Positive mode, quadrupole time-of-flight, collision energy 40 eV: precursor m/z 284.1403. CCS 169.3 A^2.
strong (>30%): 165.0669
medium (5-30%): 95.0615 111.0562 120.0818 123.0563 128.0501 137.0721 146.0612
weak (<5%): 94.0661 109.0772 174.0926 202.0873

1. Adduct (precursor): [M+H]+
2. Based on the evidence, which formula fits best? C16H17N3O2
3. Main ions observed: 165.0669 C8H9N2O2+; 146.0612 C9H8NO+; 137.0721 C7H9N2O+; 128.0501 C9H6N+; 123.0563 C6H7N2O+; 120.0818 C8H10N+; 111.0562 C5H7N2O+; 95.0615 C5H7N2+
4. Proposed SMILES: O=C(CCc1nnc(C2CC2)o1)N1CCc2ccccc21
5. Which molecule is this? 3-(5-cyclopropyl-1,3,4-oxadiazol-2-yl)-1-(2,3-dihydro-1H-indol-1-yl)propan-1-one
